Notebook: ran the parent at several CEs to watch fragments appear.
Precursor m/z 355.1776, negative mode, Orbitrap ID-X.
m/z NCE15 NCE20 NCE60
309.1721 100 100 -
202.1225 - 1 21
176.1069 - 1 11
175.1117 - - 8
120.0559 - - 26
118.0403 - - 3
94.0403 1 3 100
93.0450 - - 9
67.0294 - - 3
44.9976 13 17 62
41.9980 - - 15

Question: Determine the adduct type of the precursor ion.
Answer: [M+HCOO]-
Question: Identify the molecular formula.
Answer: C18H22N4O
Question: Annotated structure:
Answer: CC(C)(C)c1ccc(C(=O)N2CC(Nc3ccncn3)C2)cc1
Question: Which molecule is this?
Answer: N-[1-(4-tert-butylbenzoyl)azetidin-3-yl]pyrimidin-4-amine
